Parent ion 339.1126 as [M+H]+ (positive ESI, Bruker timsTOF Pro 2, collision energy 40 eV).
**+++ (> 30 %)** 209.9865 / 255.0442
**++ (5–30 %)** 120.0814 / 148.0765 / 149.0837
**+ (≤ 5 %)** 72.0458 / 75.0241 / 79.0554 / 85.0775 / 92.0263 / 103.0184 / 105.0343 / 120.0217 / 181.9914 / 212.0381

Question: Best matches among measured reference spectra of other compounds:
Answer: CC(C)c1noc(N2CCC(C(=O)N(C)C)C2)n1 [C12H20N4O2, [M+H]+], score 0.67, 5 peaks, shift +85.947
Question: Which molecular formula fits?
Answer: C14H18N4O4S
Question: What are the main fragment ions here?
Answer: 148.0765 C9H10NO+, 120.0814 C8H10N+, 120.0217 C2H6N3OS+
Question: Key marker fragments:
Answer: 105.0343 = benzoyl
Question: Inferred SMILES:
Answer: CCCc1nnc(NS(=O)(=O)c2ccc(C(=O)N(C)C)cc2)o1
